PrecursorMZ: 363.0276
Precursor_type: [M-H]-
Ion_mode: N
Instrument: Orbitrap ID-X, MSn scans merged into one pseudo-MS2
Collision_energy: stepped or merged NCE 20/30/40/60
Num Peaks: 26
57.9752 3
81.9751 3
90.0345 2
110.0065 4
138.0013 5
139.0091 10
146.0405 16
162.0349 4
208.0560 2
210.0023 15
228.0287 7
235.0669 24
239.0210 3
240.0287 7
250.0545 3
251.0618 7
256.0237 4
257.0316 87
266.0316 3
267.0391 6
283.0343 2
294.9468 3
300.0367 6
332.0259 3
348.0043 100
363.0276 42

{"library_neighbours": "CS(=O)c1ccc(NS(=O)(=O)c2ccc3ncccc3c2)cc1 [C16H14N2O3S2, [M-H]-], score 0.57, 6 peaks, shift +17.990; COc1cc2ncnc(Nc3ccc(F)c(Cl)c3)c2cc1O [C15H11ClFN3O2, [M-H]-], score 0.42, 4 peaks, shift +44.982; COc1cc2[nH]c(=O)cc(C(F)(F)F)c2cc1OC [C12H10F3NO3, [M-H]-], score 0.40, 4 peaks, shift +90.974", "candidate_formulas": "C16H13FN2O3S2 (-0.8 ppm), C14H15F2O5PS (+0.8 ppm), C10H19Cl2N2O6P (-2.5 ppm); 88 CHNOPSFCl formulas within 5 ppm", "formula": "C16H13FN2O3S2", "precursor_ion": "C16H12FN2O3S2-", "fragments": "348.0043 C15H9FN2O3S2-; 146.0405 C9H5FN-; 139.0091 C6H5NOS-", "smiles": "C[S+]([O-])c1cccc(NS(=O)(=O)c2ccc(F)c3ncccc23)c1"}
